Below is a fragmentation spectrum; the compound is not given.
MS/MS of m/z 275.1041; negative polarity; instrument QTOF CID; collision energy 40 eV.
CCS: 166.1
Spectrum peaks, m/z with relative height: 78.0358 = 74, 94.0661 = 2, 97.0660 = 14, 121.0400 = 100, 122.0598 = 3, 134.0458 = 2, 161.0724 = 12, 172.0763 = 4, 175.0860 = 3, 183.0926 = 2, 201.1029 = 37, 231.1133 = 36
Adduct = [M-H]-
Formula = C14H16N2O4
Smiles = O=C(c1cccnc1)N1CC2COCCC2(C(=O)O)C1
